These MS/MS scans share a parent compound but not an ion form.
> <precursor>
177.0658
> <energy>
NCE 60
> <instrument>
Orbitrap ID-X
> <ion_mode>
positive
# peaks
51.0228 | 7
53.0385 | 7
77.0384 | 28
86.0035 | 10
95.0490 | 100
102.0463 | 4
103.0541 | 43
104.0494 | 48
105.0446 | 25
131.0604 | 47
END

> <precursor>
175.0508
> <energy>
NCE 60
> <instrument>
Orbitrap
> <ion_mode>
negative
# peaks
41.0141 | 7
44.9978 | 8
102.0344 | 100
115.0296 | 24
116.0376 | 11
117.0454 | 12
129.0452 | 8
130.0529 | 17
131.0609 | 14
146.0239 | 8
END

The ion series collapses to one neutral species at 176.0585 from 177.0658 as [M+H]+; 176.0581 from 175.0508 as [M-H]-.
Q: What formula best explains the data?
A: C9H8N2O2
Q: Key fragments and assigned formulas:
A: from the [M-H]- precursor, 131.0609 C8H7N2-; 130.0529 C8H6N2-; 117.0454 C7H5N2-; 115.0296 C7H3N2-; 102.0344 C7H4N-
Q: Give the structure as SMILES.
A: O=C(O)Cn1ncc2ccccc21
